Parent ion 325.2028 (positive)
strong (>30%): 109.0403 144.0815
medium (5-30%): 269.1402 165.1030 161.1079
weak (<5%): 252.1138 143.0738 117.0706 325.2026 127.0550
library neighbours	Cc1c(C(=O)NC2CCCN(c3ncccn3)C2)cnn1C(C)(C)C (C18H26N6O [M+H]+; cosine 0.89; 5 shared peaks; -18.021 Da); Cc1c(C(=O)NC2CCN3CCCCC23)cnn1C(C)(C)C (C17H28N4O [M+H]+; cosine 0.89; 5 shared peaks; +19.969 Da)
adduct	[M+H]+
neutral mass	324.1950
formula	C19H24N4O
fragments	269.1402 C15H17N4O+; 165.1030 C9H13N2O+; 161.1079 C10H13N2+; 144.0815 C10H10N+; 109.0403 C5H5N2O+
neutral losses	C4H8 (butene) to 269.1402
groups	amide; benzene ring; indole; pyrazole
smiles	Cc1c(C(=O)NCCc2c[nH]c3ccccc23)cnn1C(C)(C)C
instrument	Bruker timsTOF Pro 2
collision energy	stepped 20/40/60 eV
ccs	179.0
